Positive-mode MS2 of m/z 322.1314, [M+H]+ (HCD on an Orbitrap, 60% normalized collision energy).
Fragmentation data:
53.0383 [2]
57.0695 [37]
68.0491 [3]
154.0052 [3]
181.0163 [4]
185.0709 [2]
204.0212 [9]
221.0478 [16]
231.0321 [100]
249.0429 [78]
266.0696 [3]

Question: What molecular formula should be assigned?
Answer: C16H20ClN3O2
Question: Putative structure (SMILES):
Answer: c1cc2nc(N3CCC(C(=O)NC(C)(C)C)C3)oc2cc1Cl
